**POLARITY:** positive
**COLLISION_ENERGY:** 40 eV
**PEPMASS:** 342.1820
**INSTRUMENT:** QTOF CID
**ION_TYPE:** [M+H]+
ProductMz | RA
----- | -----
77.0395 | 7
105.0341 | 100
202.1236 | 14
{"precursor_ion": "C19H24N3O3+", "fragments": "202.1236 C13H16NO+, 105.0341 C7H5O+, 77.0395 C6H5+", "formula": "C19H23N3O3", "rdbe": "10", "smiles": "CN(Cc1ccon1)C(=O)C1(C)CCCN(C(=O)c2ccccc2)C1", "name": "1-benzoyl-N,3-dimethyl-N-[(1,2-oxazol-3-yl)methyl]piperidine-3-carboxamide"}
